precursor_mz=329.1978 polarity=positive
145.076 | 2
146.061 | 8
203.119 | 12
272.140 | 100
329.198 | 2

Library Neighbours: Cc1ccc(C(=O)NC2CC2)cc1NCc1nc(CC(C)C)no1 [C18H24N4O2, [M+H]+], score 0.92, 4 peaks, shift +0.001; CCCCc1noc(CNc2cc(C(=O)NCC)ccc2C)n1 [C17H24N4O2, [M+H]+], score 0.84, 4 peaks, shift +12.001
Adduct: [M+H]+
Formula: C18H24N4O2
Precursor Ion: C18H25N4O2+
Fragments: 272.140 C15H18N3O2+; 203.119 C12H15N2O+; 146.061 C9H8NO+
Smiles: n1oc(CNc2cc(C(=O)NC3CC3)ccc2C)nc1CCCC
Instrument: Bruker timsTOF Pro 2
Collision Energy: 20 eV
Ccs: 178.7
